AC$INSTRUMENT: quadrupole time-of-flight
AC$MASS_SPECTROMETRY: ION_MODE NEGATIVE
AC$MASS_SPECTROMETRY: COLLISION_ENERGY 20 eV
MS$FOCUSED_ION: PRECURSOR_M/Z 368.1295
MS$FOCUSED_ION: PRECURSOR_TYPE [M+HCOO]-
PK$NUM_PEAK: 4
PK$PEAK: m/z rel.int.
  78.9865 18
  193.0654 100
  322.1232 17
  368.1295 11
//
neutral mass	323.1304
candidate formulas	C14H26ClNO3S (-2.8 ppm), C15H21N3O3S (+2.9 ppm), C9H22N7O2PS (+6.1 ppm), C12H19F2N3O5 (+6.3 ppm); 42 CHNOPSFCl formulas within 10 ppm
formula	C15H21N3O3S
precursor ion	C16H22N3O5S-
fragments	322.1232 C15H20N3O3S-; 193.0654 C6H13N2O3S-; 78.9865 CH3O2S-
groups	sulfone; nitrile; urea; benzene ring
smiles	CC(CCS(C)(=O)=O)NC(=O)NCCc1cccc(C#N)c1
name	1-[2-(3-cyanophenyl)ethyl]-3-(4-methanesulfonylbutan-2-yl)urea
